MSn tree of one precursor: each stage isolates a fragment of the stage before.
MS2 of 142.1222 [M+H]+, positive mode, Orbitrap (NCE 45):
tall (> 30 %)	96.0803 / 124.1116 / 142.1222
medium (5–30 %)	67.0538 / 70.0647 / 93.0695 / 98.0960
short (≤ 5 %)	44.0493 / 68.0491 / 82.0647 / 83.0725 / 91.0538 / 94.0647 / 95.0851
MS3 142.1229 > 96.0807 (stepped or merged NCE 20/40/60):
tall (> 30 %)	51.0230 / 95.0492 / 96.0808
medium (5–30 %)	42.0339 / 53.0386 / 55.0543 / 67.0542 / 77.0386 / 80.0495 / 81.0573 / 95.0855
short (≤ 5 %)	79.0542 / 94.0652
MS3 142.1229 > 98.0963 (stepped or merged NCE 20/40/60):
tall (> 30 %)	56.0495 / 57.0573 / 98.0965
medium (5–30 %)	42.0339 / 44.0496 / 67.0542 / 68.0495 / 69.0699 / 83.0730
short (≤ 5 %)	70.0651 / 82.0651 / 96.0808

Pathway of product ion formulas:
C8H16NO+ -(C2H6O)-> C6H10N+
C8H16NO+ -(C2H4O)-> C6H12N+
{"formula": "C8H15NO", "np_class": "Alkaloids / Ornithine alkaloids / Tropane alkaloids", "smiles": "CN1C2CCC1CC(O)C2", "name": "Tropine", "main_family": "Solanaceae"}
